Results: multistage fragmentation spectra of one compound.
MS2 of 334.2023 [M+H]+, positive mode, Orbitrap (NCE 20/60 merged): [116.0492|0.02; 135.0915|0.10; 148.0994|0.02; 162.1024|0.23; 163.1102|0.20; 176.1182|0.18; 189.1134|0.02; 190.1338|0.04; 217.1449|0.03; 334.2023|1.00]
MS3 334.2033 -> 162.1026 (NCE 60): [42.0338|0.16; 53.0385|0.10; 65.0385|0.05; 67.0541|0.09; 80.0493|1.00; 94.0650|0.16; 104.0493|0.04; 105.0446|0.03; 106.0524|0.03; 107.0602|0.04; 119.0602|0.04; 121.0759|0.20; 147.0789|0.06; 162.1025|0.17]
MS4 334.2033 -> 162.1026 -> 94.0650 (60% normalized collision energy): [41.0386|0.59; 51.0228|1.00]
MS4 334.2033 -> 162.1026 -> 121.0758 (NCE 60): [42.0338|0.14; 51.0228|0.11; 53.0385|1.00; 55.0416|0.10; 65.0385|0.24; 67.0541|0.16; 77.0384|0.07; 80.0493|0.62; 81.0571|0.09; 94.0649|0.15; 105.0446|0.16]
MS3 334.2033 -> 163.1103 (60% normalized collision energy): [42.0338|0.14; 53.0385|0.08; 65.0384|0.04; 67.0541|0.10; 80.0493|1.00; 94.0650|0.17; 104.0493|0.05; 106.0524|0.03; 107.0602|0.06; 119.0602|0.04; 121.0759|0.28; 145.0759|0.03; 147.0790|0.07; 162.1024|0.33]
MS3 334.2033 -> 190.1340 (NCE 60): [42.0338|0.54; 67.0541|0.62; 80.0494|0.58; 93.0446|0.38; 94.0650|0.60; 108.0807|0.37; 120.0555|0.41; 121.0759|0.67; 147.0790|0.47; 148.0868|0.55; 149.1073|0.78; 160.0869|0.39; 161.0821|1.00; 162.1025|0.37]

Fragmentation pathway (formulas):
C20H24N5+ -(C11H12N2)-> C9H12N3+ -(C2H3N)-> C7H9N2+
C20H24N5+ -(C11H11N2)-> C9H13N3+
C20H24N5+ -(C9H8N2)-> C11H16N3+
Formula: C20H23N5
Smiles: Cc1nc2c(c(N3CCN(Cc4ccc(C#N)cc4)CC3)n1)CCC2
